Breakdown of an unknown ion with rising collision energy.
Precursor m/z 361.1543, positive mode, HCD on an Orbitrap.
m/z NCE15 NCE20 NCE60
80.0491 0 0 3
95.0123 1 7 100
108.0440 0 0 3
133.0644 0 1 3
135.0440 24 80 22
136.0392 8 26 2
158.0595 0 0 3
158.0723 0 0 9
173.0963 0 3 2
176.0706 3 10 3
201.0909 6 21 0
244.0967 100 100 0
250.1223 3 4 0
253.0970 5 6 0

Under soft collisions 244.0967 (C14H14NO3+) leads; under hard collisions 95.0123 (C5H3O2+) leads.
Precursor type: [M+H]+. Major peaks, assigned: 244.0967 C14H14NO3+, 176.0706 C10H10NO2+, 136.0392 C7H6NO2+, 95.0123 C5H3O2+. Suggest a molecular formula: C22H20N2O3. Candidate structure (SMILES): COc1ccc(C(CNC(=O)c2ccco2)c2c[nH]c3ccccc23)cc1.
